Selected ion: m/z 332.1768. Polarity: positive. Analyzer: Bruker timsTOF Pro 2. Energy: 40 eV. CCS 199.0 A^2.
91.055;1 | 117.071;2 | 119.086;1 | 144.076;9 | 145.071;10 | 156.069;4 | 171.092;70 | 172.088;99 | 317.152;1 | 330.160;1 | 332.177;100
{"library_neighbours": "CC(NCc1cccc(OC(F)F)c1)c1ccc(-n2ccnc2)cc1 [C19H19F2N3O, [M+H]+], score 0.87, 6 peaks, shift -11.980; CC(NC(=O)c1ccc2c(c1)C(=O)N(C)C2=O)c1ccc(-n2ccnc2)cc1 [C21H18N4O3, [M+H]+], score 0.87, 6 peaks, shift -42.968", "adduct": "[M+H]+", "neutral_mass": "331.1685", "candidate_formulas": "C18H22FN3O2 (-0.2 ppm), C10H26FN5O4S (+1.7 ppm), C21H21N3O (+3.2 ppm), C16H27FNO3P (-5.2 ppm), C18H25N3OS (-7.0 ppm); 34 CHNOPSFCl formulas within 10 ppm", "formula": "C21H21N3O", "precursor_ion": "C21H22N3O+", "smiles": "CC(NC(=O)c1ccc2c(c1)CCC2)c1ccc(-n2ccnc2)cc1", "name": "N-{1-[4-(1H-imidazol-1-yl)phenyl]ethyl}-2,3-dihydro-1H-indene-5-carboxamide"}
